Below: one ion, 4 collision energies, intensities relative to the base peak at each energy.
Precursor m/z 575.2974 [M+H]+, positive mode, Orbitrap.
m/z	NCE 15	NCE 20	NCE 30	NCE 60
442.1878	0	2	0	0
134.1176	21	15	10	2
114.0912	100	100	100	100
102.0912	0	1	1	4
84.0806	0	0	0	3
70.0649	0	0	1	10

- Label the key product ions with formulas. 134.1176 C6H16NO2+, 114.0912 C6H12NO+
- Assigned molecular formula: C30H42N2O9
- Best-matching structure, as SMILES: CCc1c(O)cc(O)c(C(=O)c2ccc(OCCN3CCOCC3)c(OC)c2)c1CC(=O)N(CCOC)CCOC
